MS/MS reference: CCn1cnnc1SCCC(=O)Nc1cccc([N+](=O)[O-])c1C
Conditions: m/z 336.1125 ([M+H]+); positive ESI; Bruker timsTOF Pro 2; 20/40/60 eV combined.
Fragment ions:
**above 30% of base peak** 130.0450 [C4H8N3S+] / 184.0519
**5-30%** 102.0139 [C2H4N3S+] / 107.0490 / 131.0400 / 133.0773 [C8H9N2+] / 161.0830 / 184.0570
Collision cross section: 178.1
